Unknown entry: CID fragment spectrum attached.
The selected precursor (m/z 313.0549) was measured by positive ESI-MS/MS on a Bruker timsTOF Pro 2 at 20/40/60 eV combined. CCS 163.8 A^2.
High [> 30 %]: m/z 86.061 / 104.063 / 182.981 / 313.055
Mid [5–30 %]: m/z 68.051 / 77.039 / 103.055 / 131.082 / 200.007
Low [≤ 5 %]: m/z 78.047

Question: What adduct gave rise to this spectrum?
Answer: [M+H]+
Question: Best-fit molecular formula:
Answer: C13H17BrN2O2
Question: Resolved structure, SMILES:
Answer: CC(NC(=O)C1CC(O)CN1)c1ccccc1Br
Question: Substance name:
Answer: N-[1-(2-bromophenyl)ethyl]-4-hydroxypyrrolidine-2-carboxamide
